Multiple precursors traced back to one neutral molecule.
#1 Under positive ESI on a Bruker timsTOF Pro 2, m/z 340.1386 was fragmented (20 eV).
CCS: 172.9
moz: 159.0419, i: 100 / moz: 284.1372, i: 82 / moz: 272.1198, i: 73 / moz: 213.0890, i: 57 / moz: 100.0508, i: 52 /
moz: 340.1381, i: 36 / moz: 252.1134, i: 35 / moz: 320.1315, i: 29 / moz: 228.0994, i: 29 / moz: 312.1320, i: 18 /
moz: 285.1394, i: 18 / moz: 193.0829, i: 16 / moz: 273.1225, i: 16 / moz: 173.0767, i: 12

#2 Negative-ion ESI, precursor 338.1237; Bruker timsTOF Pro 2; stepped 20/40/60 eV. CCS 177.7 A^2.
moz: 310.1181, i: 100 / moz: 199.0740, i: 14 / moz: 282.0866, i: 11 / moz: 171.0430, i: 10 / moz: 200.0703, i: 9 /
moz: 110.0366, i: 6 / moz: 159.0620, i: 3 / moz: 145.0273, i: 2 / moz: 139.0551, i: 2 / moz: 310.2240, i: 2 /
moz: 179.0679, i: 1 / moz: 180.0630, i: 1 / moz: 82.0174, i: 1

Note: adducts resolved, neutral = 339.1313 from 340.1386 as [M+H]+, 339.1310 from 338.1237 as [M-H]-.
Proposed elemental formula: C15H16F3N5O
Fragment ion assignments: from the [M-H]- precursor, 200.0703 C10H9F3N-; 199.0740 C11H10F3-; 171.0430 C9H6F3-
Q: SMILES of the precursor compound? O=C(Cn1cnnn1)NCC1(c2cccc(C(F)(F)F)c2)CCC1
